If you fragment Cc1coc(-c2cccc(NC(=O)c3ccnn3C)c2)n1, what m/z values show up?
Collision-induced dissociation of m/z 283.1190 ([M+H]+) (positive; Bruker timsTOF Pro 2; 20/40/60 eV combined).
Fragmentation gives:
Intense (30-100%) | 109.040 [C5H5N2O+] / 201.067 [C11H9N2O2+] / 283.120 [C15H15N4O2+]
Moderate (5-30%) | 83.060 [C4H7N2+] / 132.045 / 145.040 / 158.061 [C10H8NO+] / 173.071 [C10H9N2O+]
Ion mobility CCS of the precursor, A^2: 170.6
